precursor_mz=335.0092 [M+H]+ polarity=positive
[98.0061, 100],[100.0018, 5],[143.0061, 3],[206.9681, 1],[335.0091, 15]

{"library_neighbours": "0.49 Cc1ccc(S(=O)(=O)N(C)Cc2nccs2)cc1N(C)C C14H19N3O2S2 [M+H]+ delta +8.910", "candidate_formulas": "C9H7FN4O7S (-0.1 ppm), C12H12ClFN2O2S2 (+1.9 ppm), C20H2F4O (-6.7 ppm), C13H7FN4O2S2 (+7.4 ppm); 113 CHNOPSFCl formulas within 10 ppm", "formula": "C12H12ClFN2O2S2", "smiles": "c1c(C)c(F)cc(Cl)c1S(=O)(=O)N(C)Cc1nccs1", "name": "2-chloro-4-fluoro-N,5-dimethyl-N-[(1,3-thiazol-2-yl)methyl]benzene-1-sulfonamide", "instrument": "Bruker timsTOF Pro 2", "collision_energy": "20/40/60 eV combined", "ccs": "167.3"}
